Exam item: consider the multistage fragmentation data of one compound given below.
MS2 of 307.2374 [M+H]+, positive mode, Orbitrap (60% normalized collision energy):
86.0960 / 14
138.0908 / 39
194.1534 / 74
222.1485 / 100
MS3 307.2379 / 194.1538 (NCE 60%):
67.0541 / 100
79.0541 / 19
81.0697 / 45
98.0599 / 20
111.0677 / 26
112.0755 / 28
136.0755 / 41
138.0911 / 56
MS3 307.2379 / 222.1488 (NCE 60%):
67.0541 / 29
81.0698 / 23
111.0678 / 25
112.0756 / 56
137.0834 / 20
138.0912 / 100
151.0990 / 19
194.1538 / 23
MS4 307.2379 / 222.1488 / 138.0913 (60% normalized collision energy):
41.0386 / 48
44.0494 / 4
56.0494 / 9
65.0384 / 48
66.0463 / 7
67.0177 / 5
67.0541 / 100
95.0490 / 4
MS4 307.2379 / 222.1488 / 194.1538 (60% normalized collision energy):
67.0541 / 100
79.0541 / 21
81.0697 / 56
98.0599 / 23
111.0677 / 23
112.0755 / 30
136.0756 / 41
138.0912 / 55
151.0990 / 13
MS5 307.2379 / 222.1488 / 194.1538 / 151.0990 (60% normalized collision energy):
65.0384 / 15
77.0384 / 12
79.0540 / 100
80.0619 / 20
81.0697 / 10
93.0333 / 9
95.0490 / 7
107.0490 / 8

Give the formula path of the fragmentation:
C18H31N2O2+, minus C6H11NO gives C12H20NO+
C18H31N2O2+, minus C5H11N gives C13H20NO2+, minus C5H8O gives C8H12NO+
C18H31N2O2+, minus C5H11N gives C13H20NO2+, minus CO gives C12H20NO+, minus C3H7 gives C9H13NO+
Q: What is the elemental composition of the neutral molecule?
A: C18H30N2O2
Q: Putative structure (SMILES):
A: CC12CCC(C(=O)NCCN3CCCCC3)(CC1=O)C2(C)C
